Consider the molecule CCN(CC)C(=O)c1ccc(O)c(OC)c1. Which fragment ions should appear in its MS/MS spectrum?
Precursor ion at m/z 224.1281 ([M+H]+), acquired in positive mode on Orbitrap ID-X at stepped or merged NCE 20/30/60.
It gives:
MZ 151.039 INT 1000, MZ 224.128 INT 393, MZ 100.076 INT 140, MZ 108.020 INT 121, MZ 72.044 INT 107, MZ 65.038 INT 93, MZ 95.049 INT 81, MZ 44.013 INT 78, MZ 74.096 INT 72, MZ 67.054 INT 72, MZ 141.054 INT 72, MZ 55.018 INT 38
